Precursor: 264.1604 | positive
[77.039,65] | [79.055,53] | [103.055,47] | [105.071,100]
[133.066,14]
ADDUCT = [M+H]+
FORMULA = C15H21NO3
DIAGNOSTIC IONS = 77.039 = phenyl
SMILES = COCC1CN(C(=O)c2ccc(C)c(C)c2)CCO1
INSTRUMENT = Bruker timsTOF Pro 2
COLLISION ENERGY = 60 eV
CCS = 161.2
